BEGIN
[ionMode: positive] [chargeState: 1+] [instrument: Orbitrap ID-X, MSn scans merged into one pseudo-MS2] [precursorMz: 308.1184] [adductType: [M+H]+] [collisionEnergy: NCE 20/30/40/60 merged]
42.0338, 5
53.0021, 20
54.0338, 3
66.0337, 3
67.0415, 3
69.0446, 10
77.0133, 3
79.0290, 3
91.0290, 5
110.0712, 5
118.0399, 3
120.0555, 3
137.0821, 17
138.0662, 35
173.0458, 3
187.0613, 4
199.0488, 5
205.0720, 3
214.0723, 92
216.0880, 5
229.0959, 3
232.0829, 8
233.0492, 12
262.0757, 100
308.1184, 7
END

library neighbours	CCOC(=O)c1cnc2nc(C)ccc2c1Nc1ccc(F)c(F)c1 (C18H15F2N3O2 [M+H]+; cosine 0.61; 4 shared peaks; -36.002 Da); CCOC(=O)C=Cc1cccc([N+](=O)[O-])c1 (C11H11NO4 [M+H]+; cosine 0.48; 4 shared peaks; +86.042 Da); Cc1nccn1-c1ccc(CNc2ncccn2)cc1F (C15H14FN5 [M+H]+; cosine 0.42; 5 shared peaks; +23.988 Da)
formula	C13H17N5O2S
fragments	262.0757 C11H12N5OS+, 233.0492 C10H9N4OS+, 214.0723 C10H8N5O+, 138.0662 C6H8N3O+, 53.0021 C3HO+
smiles	CCOC(=O)c1cnc(SC)nc1Nc1cc(C)nn1C
name	ethyl 4-[(1,3-dimethyl-1H-pyrazol-5-yl)amino]-2-(methylsulfanyl)-5-pyrimidinecarboxylate
